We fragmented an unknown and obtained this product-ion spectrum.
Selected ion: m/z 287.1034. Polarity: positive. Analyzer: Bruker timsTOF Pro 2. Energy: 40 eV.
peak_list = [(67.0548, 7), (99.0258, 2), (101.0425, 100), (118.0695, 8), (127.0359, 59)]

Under [M+H]+, neutral M equals 287.1034 - 1.0073 = 286.0961 Da.
Elemental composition C13H16F2N2OS (+3.4 ppm, RDBE 6), picked from 40 formulas within 10 ppm.
Going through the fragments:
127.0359 C7H5F2+, loss of C6H12N2OS
118.0695 C5H12NS+, loss of C8H5F2NO
101.0425 C5H9S+, loss of C8H8F2N2O
67.0548 C5H7+, loss of C8H10F2N2OS
Pieces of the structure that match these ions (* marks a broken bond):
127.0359 *Cc1cc(F)ccc1F
118.0695 *NC1CCSCC1
101.0425 *C1CCSCC1
The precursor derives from 3-[(2,5-difluorophenyl)methyl]-1-(thian-4-yl)urea (C13H16F2N2OS), SMILES O=C(NCc1cc(F)ccc1F)NC1CCSCC1.
